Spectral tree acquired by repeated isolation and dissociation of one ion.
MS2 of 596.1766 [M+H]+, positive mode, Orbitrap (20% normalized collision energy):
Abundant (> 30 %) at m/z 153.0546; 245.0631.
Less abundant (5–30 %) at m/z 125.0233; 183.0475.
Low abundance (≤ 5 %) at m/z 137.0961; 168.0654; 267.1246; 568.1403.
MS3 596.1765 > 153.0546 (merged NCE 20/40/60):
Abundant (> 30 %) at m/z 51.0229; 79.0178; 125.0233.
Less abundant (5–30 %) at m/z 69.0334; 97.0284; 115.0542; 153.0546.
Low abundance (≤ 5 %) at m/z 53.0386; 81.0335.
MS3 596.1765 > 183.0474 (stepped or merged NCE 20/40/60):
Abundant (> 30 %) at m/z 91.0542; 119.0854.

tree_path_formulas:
C31H34NO7S2+ -(C23H25NO4S2)-> C8H9O3+
C31H34NO7S2+ -(C22H23NO5S)-> C9H11O2S+
Formula	C31H33NO7S2
Smiles	CCOC(=O)c1ccc(CN(Cc2ccc(-c3cccc(S(C)(=O)=O)c3)cc2)S(=O)(=O)c2c(C)cc(C)cc2C)o1
